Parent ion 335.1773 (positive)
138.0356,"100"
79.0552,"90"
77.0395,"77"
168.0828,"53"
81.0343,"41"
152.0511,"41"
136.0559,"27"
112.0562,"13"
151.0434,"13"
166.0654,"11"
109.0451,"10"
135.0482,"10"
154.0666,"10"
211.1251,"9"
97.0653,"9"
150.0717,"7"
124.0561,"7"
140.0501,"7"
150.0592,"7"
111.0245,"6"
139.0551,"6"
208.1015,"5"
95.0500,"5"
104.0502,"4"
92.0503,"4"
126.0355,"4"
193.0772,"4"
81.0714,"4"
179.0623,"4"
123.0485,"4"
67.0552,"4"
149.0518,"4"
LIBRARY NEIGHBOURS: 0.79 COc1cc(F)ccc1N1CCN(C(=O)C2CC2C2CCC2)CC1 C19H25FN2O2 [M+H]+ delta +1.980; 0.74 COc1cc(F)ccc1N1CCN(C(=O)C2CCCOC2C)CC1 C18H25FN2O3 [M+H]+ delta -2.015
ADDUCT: [M+H]+
CANDIDATE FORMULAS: C18H23FN2O3 (+2.3 ppm), C16H28FO4P (-2.7 ppm), C13H21F3N6O (-8.6 ppm); 40 CHNOPSFCl formulas within 10 ppm
FORMULA: C18H23FN2O3
FRAGMENTS: 168.0828 C9H11FNO+; 152.0511 C8H7FNO+; 138.0356 C7H5FNO+; 136.0559 C8H7FN+; 112.0562 C6H7FN+
DIAGNOSTIC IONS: 109.0451 = fluorobenzyl
SMILES: COc1cc(F)ccc1N1CCN(C(=O)C2CC3CCC2O3)CC1
INSTRUMENT: Bruker timsTOF Pro 2
COLLISION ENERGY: 60 eV
CCS: 181.0
